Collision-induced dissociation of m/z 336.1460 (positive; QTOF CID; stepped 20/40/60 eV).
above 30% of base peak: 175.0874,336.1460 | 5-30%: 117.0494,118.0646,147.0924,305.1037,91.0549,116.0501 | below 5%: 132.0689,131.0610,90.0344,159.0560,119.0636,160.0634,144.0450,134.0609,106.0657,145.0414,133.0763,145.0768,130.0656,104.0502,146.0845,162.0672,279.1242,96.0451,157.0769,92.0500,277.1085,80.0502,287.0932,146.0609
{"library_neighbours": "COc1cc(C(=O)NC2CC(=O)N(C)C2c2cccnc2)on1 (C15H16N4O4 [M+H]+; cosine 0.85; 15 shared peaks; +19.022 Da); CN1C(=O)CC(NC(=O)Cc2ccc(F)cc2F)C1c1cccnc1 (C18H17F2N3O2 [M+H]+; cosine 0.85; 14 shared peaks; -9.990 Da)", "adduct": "[M+H]+", "candidate_formulas": "C10H19ClFN9O (+0.6 ppm), C18H17N5O2 (+1.5 ppm), C15H27ClNO3P (-8.9 ppm); 48 CHNOPSFCl formulas within 10 ppm", "formula": "C18H17N5O2", "fragments": "305.1037 C17H13N4O2+; 175.0874 C10H11N2O+; 147.0924 C9H11N2+; 132.0689 C8H8N2+; 131.0610 C8H7N2+; 118.0646 C8H8N+; 116.0501 C8H6N+; 90.0344 C6H4N+", "smiles": "Cc1nc(C(=O)NC2CC(=O)N(C)C2c2cccnc2)ccc1C#N"}
